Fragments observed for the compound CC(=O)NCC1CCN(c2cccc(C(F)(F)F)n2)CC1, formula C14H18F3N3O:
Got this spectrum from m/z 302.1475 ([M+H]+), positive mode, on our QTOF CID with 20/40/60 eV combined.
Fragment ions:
[128.0315, 4; 146.0220, 6; 155.0425, 10; 175.0490, 26; 189.0645, 10; 215.0801, 4; 221.1093, 4; 241.1098, 9; 243.1116, 61; 302.1486, 100]
Collision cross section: 159.7
